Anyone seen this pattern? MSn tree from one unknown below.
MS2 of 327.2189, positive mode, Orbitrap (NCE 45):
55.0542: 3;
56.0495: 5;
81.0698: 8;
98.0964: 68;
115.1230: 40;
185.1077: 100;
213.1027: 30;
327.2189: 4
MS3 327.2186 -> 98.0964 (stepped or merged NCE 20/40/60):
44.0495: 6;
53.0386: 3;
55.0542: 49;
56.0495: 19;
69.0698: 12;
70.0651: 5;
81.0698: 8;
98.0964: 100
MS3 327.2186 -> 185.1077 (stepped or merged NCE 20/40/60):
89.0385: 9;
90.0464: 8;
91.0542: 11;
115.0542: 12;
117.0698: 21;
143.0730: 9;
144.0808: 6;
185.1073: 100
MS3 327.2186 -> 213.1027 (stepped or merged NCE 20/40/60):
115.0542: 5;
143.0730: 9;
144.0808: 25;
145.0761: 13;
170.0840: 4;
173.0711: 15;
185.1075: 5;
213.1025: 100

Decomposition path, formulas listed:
C19H27N4O+ -(C13H15N3O)-> C6H12N+
C19H27N4O+ -(C7H14N2O)-> C12H13N2+
C19H27N4O+ -(C6H14N2)-> C13H13N2O+
Ionization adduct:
[M+H]+
What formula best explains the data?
C19H26N4O
Write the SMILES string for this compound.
Cc1cc(C)n(-c2ccc(CC(=O)N3CC(CN)CC3C)cc2)n1
